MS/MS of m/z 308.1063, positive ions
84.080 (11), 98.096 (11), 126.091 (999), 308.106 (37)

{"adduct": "[M+H]+", "formula": "C14H17N3O3S", "precursor_ion": "C14H18N3O3S+", "fragments": "126.091 C7H12NO+", "groups": "lactam, thioether, furan", "smiles": "Cc1occc1-c1nnc(SCC2CCCN(C)C2=O)o1", "instrument": "Orbitrap ID-X", "collision_energy": "NCE 20%"}
